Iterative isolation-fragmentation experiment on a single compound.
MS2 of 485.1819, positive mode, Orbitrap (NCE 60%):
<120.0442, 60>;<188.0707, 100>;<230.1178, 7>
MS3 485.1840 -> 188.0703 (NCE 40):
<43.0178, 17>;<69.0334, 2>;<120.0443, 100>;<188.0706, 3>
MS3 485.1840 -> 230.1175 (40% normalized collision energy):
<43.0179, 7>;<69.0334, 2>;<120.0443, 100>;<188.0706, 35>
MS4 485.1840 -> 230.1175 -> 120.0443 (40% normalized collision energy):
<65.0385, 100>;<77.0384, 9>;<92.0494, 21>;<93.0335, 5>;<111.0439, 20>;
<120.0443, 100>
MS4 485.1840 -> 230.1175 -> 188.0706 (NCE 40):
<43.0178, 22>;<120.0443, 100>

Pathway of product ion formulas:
C27H25N4O5+ -(C16H15N3O3)-> C11H10NO2+
C27H25N4O5+ -(C13H9N3O3)-> C14H16NO2+ -(C3H6)-> C11H10NO2+
Question: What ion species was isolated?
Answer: [M+H]+
Question: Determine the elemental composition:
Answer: C27H24N4O5
Question: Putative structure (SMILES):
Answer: c1(-c2cc3c(=O)n(Cc4nc(-c5ccc(OC(C)C)cc5)oc4C)ccn3n2)ccc2c(c1)OCO2
